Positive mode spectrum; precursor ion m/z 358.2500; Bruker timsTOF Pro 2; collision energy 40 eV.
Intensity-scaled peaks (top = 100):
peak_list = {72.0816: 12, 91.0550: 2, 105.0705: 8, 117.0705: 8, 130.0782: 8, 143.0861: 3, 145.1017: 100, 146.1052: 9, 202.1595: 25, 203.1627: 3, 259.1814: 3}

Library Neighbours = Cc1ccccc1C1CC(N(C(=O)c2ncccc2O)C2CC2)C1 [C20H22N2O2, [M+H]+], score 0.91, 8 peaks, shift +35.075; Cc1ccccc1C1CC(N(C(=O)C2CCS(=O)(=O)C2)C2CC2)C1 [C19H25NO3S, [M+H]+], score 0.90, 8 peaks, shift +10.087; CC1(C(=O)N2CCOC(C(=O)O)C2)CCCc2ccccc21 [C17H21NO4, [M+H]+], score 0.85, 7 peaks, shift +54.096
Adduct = [M+H]+
Candidate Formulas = C21H31N3O2 (+3.1 ppm), C16H31F4N3O (+6.7 ppm), C14H28FN9O (+7.4 ppm), C26H31N (-8.2 ppm); 21 CHNOPSFCl formulas within 10 ppm
Formula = C21H31N3O2
Fragments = 202.1595 C14H20N+, 145.1017 C11H13+, 143.0861 C11H11+, 130.0782 C10H10+, 117.0705 C9H9+, 105.0705 C8H9+, 72.0816 C4H10N+
Smiles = O=C(NCC(=O)N(C1CC1)C1CC(c2ccccc2C)C1)C(N)C(C)C
